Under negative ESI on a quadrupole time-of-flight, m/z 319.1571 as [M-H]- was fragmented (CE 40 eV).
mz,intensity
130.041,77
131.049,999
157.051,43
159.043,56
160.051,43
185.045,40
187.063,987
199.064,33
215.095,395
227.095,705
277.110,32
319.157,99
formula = C19H20N4O
fragments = 227.095 C12H11N4O-; 187.063 C9H7N4O-; 131.049 C9H7O-
smiles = C=CCN(CCc1ccccc1)C(=O)c1cnc2[nH]c(C)nc2c1
